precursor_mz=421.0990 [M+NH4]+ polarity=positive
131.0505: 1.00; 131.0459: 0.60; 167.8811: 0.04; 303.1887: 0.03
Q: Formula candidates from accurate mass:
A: C20H18ClNO4S (+1.7 ppm), C11H19Cl2N5O7 (-2.4 ppm), C16H11ClF5N5 (+7.1 ppm); 211 CHNOPSFCl formulas within 10 ppm
Q: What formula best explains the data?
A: C20H18ClNO4S
Q: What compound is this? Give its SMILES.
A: CN(Cc1cc2ccccc2o1)C(=O)C1(S(=O)(=O)c2ccc(Cl)cc2)CC1
Q: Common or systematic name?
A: N-[(1-benzofuran-2-yl)methyl]-1-(4-chlorobenzenesulfonyl)-N-methylcyclopropane-1-carboxamide
Q: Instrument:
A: Bruker timsTOF Pro 2
Q: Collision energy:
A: 20/40/60 eV combined
Q: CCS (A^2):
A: 272.0
